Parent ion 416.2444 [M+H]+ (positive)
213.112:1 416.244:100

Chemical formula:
C25H29N5O
What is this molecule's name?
3-(4-BENZYLPIPERIDINE-1-CARBONYL)-1-{PYRIDO[2,3-B]PYRAZIN-7-YL}PIPERIDINE
Elucidated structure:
O=C(C1CCCN(c2cnc3nccnc3c2)C1)N1CCC(Cc2ccccc2)CC1
Instrument:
Orbitrap ID-X
Which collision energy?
NCE 20
